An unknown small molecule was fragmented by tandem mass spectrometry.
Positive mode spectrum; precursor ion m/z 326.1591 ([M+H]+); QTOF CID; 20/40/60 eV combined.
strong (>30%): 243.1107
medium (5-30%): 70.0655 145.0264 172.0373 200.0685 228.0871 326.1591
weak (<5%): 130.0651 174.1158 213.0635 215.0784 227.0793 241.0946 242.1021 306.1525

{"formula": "C15H18F3N5", "groups": "tertiary amine, aniline nitrogen, benzene ring, piperazine, trifluoromethyl", "smiles": "Cn1cnnc1CN1CCN(c2ccc(C(F)(F)F)cc2)CC1"}
